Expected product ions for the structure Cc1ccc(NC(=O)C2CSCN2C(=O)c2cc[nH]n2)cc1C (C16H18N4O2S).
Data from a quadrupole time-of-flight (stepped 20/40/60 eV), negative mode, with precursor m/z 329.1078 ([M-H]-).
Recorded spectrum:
x:67.0309, intensity:0.05
x:118.0638, intensity:0.04
x:119.0252, intensity:0.04
x:120.0817, intensity:1.00
x:134.0366, intensity:0.11
x:136.0494, intensity:0.15
x:136.0535, intensity:0.06
x:162.0275, intensity:0.06
x:163.0355, intensity:0.03
x:163.0380, intensity:0.03
x:163.0455, intensity:0.04
x:189.0985, intensity:0.04
x:189.1032, intensity:0.13
x:189.1086, intensity:0.06
x:265.1101, intensity:0.03
x:283.1234, intensity:0.62
Ion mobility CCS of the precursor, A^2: 180.9
